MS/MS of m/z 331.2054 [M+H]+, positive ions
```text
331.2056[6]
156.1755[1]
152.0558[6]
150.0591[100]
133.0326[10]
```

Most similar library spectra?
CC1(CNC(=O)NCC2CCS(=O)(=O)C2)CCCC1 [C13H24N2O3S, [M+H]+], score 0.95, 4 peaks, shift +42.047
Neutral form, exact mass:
330.1977
Chemical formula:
C16H30N2O3S
Write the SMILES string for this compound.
CC(CCC1CCCCC1)NC(=O)NCC1CCS(=O)(=O)C1
Name:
1-(4-cyclohexylbutan-2-yl)-3-[(1,1-dioxo-1lambda6-thiolan-3-yl)methyl]urea
MS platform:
Bruker timsTOF Pro 2
Energy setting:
20 eV
CCS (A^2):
186.6
